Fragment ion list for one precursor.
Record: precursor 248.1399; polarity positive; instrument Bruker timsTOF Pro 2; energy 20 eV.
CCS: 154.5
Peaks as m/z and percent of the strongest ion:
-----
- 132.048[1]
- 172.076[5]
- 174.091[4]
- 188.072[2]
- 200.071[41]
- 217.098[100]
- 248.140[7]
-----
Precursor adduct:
[M+H]+
What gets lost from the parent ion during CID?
CH5N (methylamine) to 217.098
So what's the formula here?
C13H17N3O2
Record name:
N'1-{3-[(methylamino)methyl]phenyl}cyclopropane-1,1-dicarboxamide
What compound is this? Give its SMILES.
c1ccc(CNC)cc1NC(=O)C1(C(N)=O)CC1
